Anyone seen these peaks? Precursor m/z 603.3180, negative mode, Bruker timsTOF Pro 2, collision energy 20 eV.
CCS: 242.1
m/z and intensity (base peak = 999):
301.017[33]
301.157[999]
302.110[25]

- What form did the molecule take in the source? [2M-H]-
- Monoisotopic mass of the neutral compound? 302.1630
- Give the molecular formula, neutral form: C17H22N2O3
- Exercise: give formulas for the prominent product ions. 301.157 C17H21N2O3-
